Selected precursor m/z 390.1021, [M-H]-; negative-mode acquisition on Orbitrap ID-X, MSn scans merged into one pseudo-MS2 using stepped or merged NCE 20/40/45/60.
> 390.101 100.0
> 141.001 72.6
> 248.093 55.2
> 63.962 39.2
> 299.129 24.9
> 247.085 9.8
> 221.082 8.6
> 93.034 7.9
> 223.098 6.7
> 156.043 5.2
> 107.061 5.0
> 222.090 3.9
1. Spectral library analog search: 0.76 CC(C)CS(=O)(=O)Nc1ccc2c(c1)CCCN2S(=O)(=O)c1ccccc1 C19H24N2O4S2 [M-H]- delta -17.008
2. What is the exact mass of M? 391.1103
3. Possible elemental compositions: C15H17F4N5OS (+1.0 ppm), C20H17N5O2S (-2.4 ppm), C20H23ClNO3P (-2.6 ppm); 70 CHNOPSFCl formulas within 5 ppm
4. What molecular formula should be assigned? C20H17N5O2S
5. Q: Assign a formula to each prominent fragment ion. 248.093 C14H10N5-, 141.001 C6H5O2S-, 63.962 O2S-
6. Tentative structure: Nc1ccc(Nc2nc3ccccc3nc2NS(=O)(=O)c2ccccc2)cc1
